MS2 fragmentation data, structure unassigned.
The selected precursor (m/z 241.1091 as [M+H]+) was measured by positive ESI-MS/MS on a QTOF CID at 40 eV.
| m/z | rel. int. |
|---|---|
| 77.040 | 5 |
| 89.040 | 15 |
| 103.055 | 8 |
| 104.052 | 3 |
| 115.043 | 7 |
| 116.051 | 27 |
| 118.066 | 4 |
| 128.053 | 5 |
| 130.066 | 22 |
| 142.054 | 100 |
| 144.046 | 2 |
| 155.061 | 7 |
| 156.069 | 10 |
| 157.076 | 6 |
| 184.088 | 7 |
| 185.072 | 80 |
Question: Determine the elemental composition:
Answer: C13H12N4O
Question: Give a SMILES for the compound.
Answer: n1c(-c2nc(C)no2)cc(C)n1-c1ccccc1
Question: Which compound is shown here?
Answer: 3-methyl-5-(5-methyl-1-phenyl-1H-pyrazol-3-yl)-1,2,4-oxadiazole
